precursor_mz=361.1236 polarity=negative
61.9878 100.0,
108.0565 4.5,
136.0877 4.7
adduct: [M-H]-
neutral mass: 362.1310
candidate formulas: C18H20ClFN4O (-0.3 ppm), C11H22N8O2S2 (+0.4 ppm), C15H23FN2O5S (-0.8 ppm), C8H18ClF3N10O (+0.9 ppm), C16H24FO6P (+3.9 ppm); 52 CHNOPSFCl formulas within 5 ppm
formula: C18H20ClFN4O
fragments: 136.0877 C7H10N3-; 108.0565 C5H6N3-
groups: amide; benzene ring; aryl fluoride; aryl chloride
smiles: Cc1nnc2n1CC(C(=O)NCC1(c3ccc(F)cc3Cl)CC1)CC2
instrument: Orbitrap ID-X
collision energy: 30% (normalized)
